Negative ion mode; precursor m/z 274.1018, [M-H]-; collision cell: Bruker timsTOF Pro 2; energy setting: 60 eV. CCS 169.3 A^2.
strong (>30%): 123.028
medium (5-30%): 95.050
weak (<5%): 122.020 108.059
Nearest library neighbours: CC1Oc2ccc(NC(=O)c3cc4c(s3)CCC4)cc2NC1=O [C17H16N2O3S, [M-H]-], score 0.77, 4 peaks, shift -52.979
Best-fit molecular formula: C14H17N3OS
Precursor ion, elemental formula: C14H16N3OS-
Fragmentation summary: 123.028 C7H7S-; 122.020 C7H6S-
How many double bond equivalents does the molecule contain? 8
Structure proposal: Cc1cc(NC(=O)CSc2ccccc2C)n(C)n1
State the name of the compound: N-(1,3-dimethyl-1H-pyrazol-5-yl)-2-[(2-methylphenyl)sulfanyl]acetamide
